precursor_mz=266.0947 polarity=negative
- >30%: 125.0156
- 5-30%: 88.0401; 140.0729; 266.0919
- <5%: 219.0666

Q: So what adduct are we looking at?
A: [M-H]-
Q: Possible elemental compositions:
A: C14H18ClNO2 (-2.4 ppm), C15H13N3O2 (+4.5 ppm), C10H13F4N3O (+9.4 ppm); 20 CHNOPSFCl formulas within 10 ppm
Q: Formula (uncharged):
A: C14H18ClNO2
Q: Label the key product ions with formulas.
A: 125.0156 C7H6Cl-, 88.0401 C3H6NO2-
Q: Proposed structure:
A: C(CC(=O)O)N1CCCC1Cc1ccccc1Cl
Q: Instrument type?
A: Bruker timsTOF Pro 2
Q: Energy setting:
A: 40 eV
Q: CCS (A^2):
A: 163.2
